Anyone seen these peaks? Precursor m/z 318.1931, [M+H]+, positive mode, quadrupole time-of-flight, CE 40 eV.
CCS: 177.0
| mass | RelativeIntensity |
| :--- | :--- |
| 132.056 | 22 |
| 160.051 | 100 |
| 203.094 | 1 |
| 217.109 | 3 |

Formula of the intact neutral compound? C16H23N5O2. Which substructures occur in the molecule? amide; alcohol; tertiary amine; pyridine; imidazole. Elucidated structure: CC(CO)N1CCCN(C(=O)c2cnc3c(c2)ncn3C)CC1. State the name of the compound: 2-(4-{3-methyl-3H-imidazo[4,5-b]pyridine-6-carbonyl}-1,4-diazepan-1-yl)propan-1-ol.
